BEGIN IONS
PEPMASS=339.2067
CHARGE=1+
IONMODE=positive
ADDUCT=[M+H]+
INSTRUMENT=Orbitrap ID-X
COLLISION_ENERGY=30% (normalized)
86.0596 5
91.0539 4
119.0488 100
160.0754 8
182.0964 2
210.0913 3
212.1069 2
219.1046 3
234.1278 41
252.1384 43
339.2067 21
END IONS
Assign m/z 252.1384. C17H18NO+
Peaks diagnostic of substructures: 91.0539 = benzyl/tropylium
Which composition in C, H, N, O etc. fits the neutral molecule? C21H26N2O2
Substructures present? amide; tertiary amine; benzene ring; morpholine
Top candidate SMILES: C(C)(C)c1ccccc1NC(=O)c1ccc(CN2CCOCC2)cc1
